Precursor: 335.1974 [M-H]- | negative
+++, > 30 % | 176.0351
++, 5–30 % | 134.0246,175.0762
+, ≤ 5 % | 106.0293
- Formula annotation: C18H28N2O4
- Ion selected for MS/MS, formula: C18H27N2O4-
- Can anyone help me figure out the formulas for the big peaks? 176.0351 C9H6NO3-, 175.0762 C11H11O2-
- What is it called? acebutolol
- What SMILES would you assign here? CCCC(=O)Nc1ccc(OCC(O)CNC(C)C)c(C(C)=O)c1
- Instrument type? Orbitrap ID-X
- CE: NCE 60%
